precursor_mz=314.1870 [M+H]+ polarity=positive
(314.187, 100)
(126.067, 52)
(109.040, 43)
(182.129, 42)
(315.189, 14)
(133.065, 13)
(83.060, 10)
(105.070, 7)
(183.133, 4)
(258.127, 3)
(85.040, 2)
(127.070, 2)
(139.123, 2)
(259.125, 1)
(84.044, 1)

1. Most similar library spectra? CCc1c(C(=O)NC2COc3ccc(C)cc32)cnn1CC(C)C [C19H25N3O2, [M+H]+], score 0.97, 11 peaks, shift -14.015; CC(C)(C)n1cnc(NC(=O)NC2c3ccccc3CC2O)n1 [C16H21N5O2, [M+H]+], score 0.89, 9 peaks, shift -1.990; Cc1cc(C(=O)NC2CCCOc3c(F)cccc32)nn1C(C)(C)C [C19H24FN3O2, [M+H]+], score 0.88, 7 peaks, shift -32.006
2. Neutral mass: 313.1790
3. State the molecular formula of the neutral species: C18H23N3O2
4. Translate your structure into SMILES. Cc1ccc2c(c1)C(NC(=O)c1cnn(CC(C)C)c1C)CO2
5. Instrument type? Bruker timsTOF Pro 2
6. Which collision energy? stepped 20/40/60 eV
7. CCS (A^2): 186.2
